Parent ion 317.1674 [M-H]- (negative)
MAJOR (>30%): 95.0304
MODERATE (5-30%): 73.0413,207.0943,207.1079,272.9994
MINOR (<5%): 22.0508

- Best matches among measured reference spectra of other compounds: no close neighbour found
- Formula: C18H23FN2O2
- Write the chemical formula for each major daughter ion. 207.0943 C11H12FN2O-, 95.0304 C6H4F-, 73.0413 C2H5N2O-
- What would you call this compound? 2-cyclopentyl-N-({[2-(4-fluorophenyl)cyclopropyl]carbamoyl}methyl)acetamide
- Deduced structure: O=C(CC1CCCC1)NCC(=O)NC1CC1c1ccc(F)cc1
- Which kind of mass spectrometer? Bruker timsTOF Pro 2
- Collision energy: 40 eV
- CCS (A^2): 192.5
